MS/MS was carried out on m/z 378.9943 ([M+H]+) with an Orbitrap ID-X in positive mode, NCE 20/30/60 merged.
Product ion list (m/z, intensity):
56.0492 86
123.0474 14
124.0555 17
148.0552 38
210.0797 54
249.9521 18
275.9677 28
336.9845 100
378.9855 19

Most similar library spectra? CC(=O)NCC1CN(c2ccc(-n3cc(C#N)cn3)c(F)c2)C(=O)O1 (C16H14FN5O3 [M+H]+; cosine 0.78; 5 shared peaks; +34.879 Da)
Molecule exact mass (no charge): 377.9877
Give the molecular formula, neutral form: C12H12FIN2O3
Peak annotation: 336.9845 C10H11FIN2O2+; 275.9677 C9H8FIN+; 249.9521 C7H6FIN+; 210.0797 C10H11FN2O2+; 148.0552 C9H7FN+; 124.0555 C7H7FN+; 123.0474 C7H6FN+; 56.0492 C3H6N+
Detected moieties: amide; carbamate; benzene ring; aryl fluoride
Which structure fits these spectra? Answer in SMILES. Fc1cc(N2CC(CNC(C)=O)OC2=O)ccc1I
